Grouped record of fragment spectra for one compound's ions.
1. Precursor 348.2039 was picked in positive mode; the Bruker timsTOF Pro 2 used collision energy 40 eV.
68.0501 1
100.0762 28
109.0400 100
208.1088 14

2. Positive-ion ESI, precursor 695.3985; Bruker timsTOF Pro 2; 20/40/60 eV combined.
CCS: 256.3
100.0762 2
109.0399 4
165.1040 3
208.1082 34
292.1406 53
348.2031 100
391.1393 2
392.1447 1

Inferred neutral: 347.1966 from 348.2039 as [M+H]+; 347.1956 from 695.3985 as [2M+H]+
Which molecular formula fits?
C17H25N5O3
Which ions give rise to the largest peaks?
from the [M+H]+ precursor, 208.1088 C10H14N3O2+; 109.0400 C5H5N2O+; 100.0762 C5H10NO+
Inferred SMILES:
COC1CC(c2nc(C)no2)N(C(=O)c2cc(C)n(C(C)(C)C)n2)C1
